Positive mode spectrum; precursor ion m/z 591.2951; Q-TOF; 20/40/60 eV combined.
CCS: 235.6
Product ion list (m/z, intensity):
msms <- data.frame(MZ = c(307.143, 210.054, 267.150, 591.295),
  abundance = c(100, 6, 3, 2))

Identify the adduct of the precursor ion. [2M+Na]+
Molecular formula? C17H20N2O2
Key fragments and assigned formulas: 307.143 C17H20N2NaO2+, 210.054 C13H8NO2+
Connectivity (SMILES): Cc1ccc2cccc(C(=O)N3CCCCC3CO)c2n1
